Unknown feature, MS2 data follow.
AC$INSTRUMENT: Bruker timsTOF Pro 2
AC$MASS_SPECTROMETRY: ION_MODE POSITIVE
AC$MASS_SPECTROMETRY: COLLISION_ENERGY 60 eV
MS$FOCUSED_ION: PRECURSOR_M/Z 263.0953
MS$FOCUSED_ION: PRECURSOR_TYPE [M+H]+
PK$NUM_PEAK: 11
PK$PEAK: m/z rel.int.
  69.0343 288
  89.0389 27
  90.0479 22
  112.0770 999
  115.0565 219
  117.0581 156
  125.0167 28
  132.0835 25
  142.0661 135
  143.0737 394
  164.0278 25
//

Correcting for [M+H]+, the parent compound comes out at 263.0953 - 1.0073 = 262.0880 Da.
25 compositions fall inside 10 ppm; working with C14H15ClN2O (+2.8 ppm; RDBE 8).
Main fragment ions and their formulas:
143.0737 C10H9N+, loss of C4H7ClNO
142.0661 C10H8N+, loss of C4H8ClNO
117.0581 C8H7N+, loss of C6H9ClNO
115.0565 C9H7+, loss of C5H9ClN2O
112.0770 C6H10NO+, loss of C8H6ClN
69.0343 C4H5O+, loss of C10H11ClN2
Fragment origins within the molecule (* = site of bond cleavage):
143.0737 *CCn1ccc2cc(*)ccc21
142.0661 *CCn1ccc2cc(*)ccc21
117.0581 *c1ccc2c(ccn2*)c1
112.0770 *CCNC(=O)C1CC1
Our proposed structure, O=C(NCCn1ccc2cc(Cl)ccc21)C1CC1, matches the formula C14H15ClN2O.
